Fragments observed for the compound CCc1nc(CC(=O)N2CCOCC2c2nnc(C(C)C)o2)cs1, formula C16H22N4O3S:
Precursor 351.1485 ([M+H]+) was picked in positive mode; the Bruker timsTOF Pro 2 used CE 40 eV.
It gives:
Peak m/z: 70.995,86.060,113.071,126.038,128.033,154.033,156.031,239.085
relative abundance: 9,68,30,100,5,76,5,5
